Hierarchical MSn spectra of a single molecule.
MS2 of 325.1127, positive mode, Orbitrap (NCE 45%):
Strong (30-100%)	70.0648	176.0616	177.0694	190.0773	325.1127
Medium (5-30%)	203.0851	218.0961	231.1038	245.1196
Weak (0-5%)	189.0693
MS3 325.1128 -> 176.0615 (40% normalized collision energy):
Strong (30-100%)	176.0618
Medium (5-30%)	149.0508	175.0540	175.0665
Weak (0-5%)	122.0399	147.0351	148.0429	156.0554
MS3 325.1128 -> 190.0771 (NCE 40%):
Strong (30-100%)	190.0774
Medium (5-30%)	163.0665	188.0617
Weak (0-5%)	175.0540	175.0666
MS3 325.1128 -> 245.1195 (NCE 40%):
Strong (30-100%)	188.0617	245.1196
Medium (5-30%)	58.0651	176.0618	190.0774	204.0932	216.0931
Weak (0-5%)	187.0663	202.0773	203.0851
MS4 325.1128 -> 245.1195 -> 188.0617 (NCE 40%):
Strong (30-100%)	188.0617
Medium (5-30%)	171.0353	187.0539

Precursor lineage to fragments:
C14H18FN4O2S+ -(C5H11NO2S)-> C9H7FN3+
C14H18FN4O2S+ -(C4H9NO2S)-> C10H9FN3+
C14H18FN4O2S+ -(CH4O2S)-> C13H14FN4+ -(C3H7N)-> C10H7FN3+
Precursor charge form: [M+H]+
Composition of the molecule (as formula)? C14H17FN4O2S
Propose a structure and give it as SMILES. CN(C1CCN(c2ncnc3ccc(F)cc23)C1)S(C)(=O)=O
Compound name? N-[1-(6-fluoroquinazolin-4-yl)pyrrolidin-3-yl]-N-methylmethanesulfonamide
